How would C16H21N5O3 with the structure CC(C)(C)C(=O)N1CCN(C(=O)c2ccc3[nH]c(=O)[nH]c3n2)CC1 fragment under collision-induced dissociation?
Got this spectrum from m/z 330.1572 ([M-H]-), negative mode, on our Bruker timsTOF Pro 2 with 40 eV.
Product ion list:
330.1572 | 86 (C16H20N5O3-)
244.0847 | 29
203.0570 | 78 (C9H7N4O2-)
160.0518 | 24
147.0438 | 30
134.0360 | 100 (C6H4N3O-)
133.0279 | 15
100.0772 | 5 (C5H10NO-)
Ion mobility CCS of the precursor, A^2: 188.6
